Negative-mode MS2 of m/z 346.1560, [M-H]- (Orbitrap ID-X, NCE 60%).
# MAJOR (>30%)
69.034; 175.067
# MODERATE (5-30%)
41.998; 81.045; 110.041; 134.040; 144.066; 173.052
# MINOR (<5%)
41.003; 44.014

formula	C18H22FN3O3
groups	amide; alcohol; benzene ring; pyrazole; aryl fluoride
smiles	Cc1c(C(C)NC(=O)C2(O)CCOCC2)cnn1-c1ccc(F)cc1
